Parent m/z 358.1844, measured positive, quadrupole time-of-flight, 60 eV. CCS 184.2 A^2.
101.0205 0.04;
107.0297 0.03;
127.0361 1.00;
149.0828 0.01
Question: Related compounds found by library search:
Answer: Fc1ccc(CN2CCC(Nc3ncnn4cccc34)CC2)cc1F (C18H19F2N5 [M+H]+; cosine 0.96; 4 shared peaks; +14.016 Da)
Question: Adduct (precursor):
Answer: [M+H]+
Question: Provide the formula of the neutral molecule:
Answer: C19H21F2N5
Question: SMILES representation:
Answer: Cc1nnc(NC2CCN(Cc3ccc(F)c(F)c3)CC2)c(C#N)c1C
